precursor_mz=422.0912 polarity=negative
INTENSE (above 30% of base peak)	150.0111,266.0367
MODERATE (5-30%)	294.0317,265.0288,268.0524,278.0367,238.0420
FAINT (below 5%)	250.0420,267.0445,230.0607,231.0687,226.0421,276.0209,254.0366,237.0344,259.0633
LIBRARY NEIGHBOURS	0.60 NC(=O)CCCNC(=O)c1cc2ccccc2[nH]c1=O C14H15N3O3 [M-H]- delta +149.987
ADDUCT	[M-H]-
FORMULA	C22H18ClN3O4
FRAGMENTS	238.0420 C15H9ClN-, 230.0607 C16H8NO-, 150.0111 C8H5ClN-
GROUPS	lactam, benzene ring, indole, piperazine, aryl chloride
SMILES	c1[nH]c2ccc(Cl)cc2c1C1c2cc3c(cc2CC2C(=O)N(C)CC(=O)N21)OCO3
INSTRUMENT	Orbitrap ID-X
COLLISION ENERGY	NCE 60%
